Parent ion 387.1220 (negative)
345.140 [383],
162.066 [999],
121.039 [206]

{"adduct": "[M-H]-", "formula": "C19H21ClN4O3", "fragments": "162.066 C8H8N3O-, 121.039 C6H5N2O-", "name": "N-[2-(2-chlorophenoxy)butyl]-5-[(4-methyl-1H-pyrazol-1-yl)methyl]-1,2-oxazole-3-carboxamide", "smiles": "n1cc(C)cn1Cc1cc(C(=O)NCC(CC)Oc2ccccc2Cl)no1", "instrument": "Bruker timsTOF Pro 2", "collision_energy": "20 eV", "ccs": "206.6"}
